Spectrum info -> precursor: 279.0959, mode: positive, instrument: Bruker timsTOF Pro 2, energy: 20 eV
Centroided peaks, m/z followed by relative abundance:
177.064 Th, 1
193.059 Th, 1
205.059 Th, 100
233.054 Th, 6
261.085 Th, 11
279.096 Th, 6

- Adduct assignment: [M+H]+
- Monoisotopic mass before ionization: 278.0878
- The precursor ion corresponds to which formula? C11H14F3N2O3+
- Assign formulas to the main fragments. 261.085 C11H12F3N2O2+, 233.054 C9H8F3N2O2+, 205.059 C8H8F3N2O+
- Calculated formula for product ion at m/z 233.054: C9H8F3N2O2+
- Deduce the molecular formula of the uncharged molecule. C11H13F3N2O3
- How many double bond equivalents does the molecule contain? 5
- Contained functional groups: amide; pyridine; trifluoromethyl
- Propose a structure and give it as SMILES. CCOCC(=O)Nc1cccn(CC(F)(F)F)c1=O
